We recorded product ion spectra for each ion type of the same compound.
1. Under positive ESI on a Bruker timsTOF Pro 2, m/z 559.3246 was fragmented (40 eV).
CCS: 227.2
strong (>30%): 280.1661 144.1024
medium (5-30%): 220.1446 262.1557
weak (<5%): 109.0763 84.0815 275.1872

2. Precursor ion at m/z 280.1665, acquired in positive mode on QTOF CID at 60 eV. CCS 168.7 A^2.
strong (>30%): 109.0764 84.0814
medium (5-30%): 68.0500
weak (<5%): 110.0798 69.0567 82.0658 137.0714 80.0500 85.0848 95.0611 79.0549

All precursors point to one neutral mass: 279.1587 from 559.3246 as [2M+H]+; 279.1592 from 280.1665 as [M+H]+.
Formula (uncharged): C14H21N3O3
Annotated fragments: from the [M+H]+ precursor, 109.0764 C6H9N2+, 84.0814 C5H10N+, 82.0658 C5H8N+, 68.0500 C4H6N+
Structure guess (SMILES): OC(=O)CC1CCCCN1C(=O)Cc1c(C)n[nH]c1C
Compound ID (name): 2-{1-[2-(3,5-dimethyl-1H-pyrazol-4-yl)acetyl]piperidin-2-yl}acetic acid
